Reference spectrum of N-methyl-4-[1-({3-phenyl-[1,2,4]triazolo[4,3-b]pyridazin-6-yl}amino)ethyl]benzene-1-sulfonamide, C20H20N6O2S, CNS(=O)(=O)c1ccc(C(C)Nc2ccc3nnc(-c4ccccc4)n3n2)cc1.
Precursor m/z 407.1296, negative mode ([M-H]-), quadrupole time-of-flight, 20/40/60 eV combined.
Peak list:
high, 30-100%:
407.130 195.068
mid, 5-30%:
314.106 170.028 168.059 167.061 93.997
low, 0-5%:
392.106 211.055 140.051 139.994 116.051
Ion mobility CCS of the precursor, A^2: 188.1
